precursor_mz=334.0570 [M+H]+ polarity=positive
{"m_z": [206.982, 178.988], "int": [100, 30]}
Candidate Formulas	C13H11ClF3N3O2 (+1.6 ppm), C16H13ClFN3S (-1.7 ppm), C11H22Cl2NO2PS (+3.4 ppm); 83 CHNOPSFCl formulas within 10 ppm
Formula	C13H11ClF3N3O2
Name	3-chloro-N-methyl-N-[(5-methyl-1,2,4-oxadiazol-3-yl)methyl]-5-(trifluoromethyl)benzamide
Smiles	Cc1nc(CN(C)C(=O)c2cc(Cl)cc(C(F)(F)F)c2)no1
Instrument	Bruker timsTOF Pro 2
Collision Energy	40 eV
Ccs	172.7
